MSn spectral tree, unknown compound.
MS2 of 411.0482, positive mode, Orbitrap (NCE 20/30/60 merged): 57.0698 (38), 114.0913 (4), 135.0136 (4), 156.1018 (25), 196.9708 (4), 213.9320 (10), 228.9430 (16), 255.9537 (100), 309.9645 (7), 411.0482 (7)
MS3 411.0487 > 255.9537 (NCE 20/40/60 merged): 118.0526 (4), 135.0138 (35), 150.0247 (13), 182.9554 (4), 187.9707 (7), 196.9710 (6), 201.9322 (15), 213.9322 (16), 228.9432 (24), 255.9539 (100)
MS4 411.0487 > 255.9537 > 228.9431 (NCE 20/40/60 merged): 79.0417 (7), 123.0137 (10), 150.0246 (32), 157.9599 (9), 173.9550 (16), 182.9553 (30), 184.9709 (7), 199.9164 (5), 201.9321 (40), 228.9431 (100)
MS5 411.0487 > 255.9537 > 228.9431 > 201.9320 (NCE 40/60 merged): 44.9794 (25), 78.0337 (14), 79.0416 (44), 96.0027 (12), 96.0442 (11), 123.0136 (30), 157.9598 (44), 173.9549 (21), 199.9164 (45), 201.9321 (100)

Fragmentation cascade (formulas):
C16H20BrN4O2S+ -(C8H13NO2)-> C8H7BrN3S+ -(CHN)-> C7H6BrN2S+ -(CHN)-> C6H5BrNS+
1. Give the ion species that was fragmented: [M+H]+
2. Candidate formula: C16H19BrN4O2S
3. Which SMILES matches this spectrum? CC(C)(C)C(=O)NCCC(=O)Nc1nc(-c2ccc(Br)cn2)cs1
